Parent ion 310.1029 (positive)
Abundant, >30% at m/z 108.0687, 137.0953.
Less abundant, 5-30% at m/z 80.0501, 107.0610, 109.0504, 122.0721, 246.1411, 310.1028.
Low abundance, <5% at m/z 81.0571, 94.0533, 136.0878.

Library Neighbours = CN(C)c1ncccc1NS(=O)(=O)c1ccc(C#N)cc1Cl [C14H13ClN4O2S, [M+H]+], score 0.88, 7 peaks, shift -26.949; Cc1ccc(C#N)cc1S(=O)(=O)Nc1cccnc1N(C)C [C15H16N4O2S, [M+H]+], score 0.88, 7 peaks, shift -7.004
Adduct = [M+H]+
Formula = C14H16FN3O2S
Fragments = 108.0687 C6H8N2+
Rdbe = 8
Smiles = CN(C)c1ncccc1NS(=O)(=O)Cc1ccccc1F
Instrument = Bruker timsTOF Pro 2
Collision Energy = stepped 20/40/60 eV
Ccs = 165.0
